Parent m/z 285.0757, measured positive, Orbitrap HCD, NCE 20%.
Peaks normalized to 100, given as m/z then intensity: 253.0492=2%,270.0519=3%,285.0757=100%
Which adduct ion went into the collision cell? [M+H]+. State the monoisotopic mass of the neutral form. 284.0685. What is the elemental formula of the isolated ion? C16H13O5+. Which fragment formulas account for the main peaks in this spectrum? 270.0519 C15H10O5+. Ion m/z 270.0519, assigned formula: C15H10O5+. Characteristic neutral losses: CH3 (a methyl radical) to 270.0519. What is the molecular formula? C16H12O5. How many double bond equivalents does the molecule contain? 11. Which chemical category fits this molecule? Isoflavonoids. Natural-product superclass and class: Shikimates and Phenylpropanoids; Isoflavonoids. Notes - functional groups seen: phenol; methoxy; benzene ring. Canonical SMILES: COc1cc(-c2coc3cc(O)ccc3c2=O)ccc1O. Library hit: 3'-Methoxydaidzein.
